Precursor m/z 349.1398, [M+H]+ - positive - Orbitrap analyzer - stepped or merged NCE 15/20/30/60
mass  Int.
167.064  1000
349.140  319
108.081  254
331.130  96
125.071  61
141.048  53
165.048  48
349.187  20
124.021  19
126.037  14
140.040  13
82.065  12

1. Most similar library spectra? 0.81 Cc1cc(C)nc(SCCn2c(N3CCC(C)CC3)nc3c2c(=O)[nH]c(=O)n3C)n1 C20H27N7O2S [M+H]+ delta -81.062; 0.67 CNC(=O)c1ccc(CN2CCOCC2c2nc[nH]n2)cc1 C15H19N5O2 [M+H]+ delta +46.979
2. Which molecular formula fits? C18H24N2OS2
3. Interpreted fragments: 331.130 C18H23N2S2+; 167.064 C8H11N2S+; 141.048 C6H9N2S+
4. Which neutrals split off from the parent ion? H2O (water) to 331.130
5. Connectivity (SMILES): Cc1cc(C)nc(SCC[S+]([O-])c2ccc(C(C)(C)C)cc2)n1
